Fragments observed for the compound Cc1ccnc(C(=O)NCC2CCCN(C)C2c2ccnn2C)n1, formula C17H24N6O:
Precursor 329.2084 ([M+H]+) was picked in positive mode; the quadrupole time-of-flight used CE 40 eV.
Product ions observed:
93.0453 320 C5H5N2+
95.0617 225 C5H7N2+
110.0969 999 C7H12N+
121.0401 155 C6H5N2O+
133.0764 169 C8H9N2+
135.0921 273 C8H11N2+
149.1080 263 C9H13N2+
161.1078 455 C10H13N2+
CCS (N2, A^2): 183.3
